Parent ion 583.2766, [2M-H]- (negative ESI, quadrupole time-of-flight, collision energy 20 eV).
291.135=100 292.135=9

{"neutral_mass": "292.1423", "formula": "C15H20N2O4", "fragments": "291.135 C15H19N2O4-"}
